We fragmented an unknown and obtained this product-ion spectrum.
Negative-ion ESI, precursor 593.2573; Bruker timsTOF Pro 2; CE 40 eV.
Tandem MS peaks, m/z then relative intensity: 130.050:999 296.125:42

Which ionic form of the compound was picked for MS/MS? [2M-H]-
Elemental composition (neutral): C13H19N3O5
Report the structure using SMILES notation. CC(C)(C)c1cc(NC(=O)N2CCOC(C(=O)O)C2)no1
